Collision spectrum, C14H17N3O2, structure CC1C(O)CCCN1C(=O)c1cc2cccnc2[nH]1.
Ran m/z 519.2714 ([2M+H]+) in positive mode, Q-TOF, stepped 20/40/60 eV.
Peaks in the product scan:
98.096 2 C6H12N+
145.040 15 C8H5N2O+
260.140 100 C14H18N3O2+
